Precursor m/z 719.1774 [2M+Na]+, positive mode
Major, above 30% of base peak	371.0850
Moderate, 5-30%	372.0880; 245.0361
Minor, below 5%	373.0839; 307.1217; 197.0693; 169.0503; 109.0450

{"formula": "C17H17FN2O3S", "smiles": "O=C1Cc2ccccc2N1CCNS(=O)(=O)Cc1ccc(F)cc1", "instrument": "Bruker timsTOF Pro 2", "collision_energy": "60 eV", "ccs": "245.8"}
